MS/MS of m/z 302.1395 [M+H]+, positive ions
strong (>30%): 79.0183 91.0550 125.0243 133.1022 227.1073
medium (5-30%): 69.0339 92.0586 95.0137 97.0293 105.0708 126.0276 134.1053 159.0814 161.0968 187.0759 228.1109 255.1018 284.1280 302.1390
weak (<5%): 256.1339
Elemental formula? C17H19NO4
Diagnostic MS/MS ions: 91.0550 = benzyl/tropylium
Anyone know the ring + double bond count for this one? 9
Molecular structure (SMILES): CC(C)(Cc1ccccc1)C(=O)NCc1ccc(C(=O)O)o1
Instrument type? Bruker timsTOF Pro 2
Collision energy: stepped 20/40/60 eV
Collision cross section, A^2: 168.7
